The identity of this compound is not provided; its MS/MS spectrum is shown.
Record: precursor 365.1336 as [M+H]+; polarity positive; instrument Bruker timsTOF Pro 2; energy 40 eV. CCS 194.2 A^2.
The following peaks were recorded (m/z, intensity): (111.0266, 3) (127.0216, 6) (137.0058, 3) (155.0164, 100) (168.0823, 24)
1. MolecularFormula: C18H21FN2O3S
2. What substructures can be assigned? carboxylic acid, methoxy, tertiary amine, aniline nitrogen, benzene ring, piperazine, thiophene
3. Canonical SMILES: COc1cc(N2CCN(Cc3cc(C(=O)O)sc3C)CC2)ccc1F
